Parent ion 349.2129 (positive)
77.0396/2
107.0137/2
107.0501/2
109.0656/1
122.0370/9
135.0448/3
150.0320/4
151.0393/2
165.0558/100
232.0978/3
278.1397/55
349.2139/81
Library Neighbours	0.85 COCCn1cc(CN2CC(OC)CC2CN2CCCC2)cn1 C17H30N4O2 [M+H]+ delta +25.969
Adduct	[M+H]+
Neutral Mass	348.2049
Formula	C19H28N2O4
Smiles	COc1ccc(C(=O)N2CC(OC)CC2CN2CCCC2)c(OC)c1
Instrument	Bruker timsTOF Pro 2
Collision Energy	20/40/60 eV combined
Ccs	184.8
